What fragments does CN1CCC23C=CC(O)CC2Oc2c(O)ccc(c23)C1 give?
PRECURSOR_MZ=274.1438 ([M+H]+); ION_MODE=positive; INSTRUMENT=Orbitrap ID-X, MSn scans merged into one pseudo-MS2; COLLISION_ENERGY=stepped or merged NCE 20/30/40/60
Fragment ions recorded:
# over 30%
128.062 [C10H8+]	184.052 [C12H8O2+]	199.075 [C13H11O2+]	274.144 [C16H20NO3+]
# 5 to 30%
55.018 [C3H3O+]	58.065 [C3H8N+]	102.046 [C8H6+]	152.062 [C12H8+]	156.057 [C11H8O+]	171.080 [C12H11O+]	181.065 [C13H9O+]	217.086 [C13H13O3+]	225.091 [C15H13O2+]	256.133 [C16H18NO2+]
